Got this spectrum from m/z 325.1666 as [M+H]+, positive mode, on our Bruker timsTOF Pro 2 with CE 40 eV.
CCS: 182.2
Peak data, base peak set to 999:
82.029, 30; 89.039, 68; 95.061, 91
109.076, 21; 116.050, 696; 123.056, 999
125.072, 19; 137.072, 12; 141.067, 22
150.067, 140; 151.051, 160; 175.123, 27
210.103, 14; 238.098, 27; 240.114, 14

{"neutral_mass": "324.1586", "precursor_ion": "C18H21N4O2+", "fragments": "151.051 C7H7N2O2+; 150.067 C7H8N3O+; 123.056 C6H7N2O+; 116.050 C8H6N+; 95.061 C5H7N2+; 89.039 C7H5+", "formula": "C18H20N4O2", "rdbe": "11", "smiles": "c1cc(C#N)ccc1CN(CCC)C(=O)c1nc(C)c(C)[nH]c1=O"}
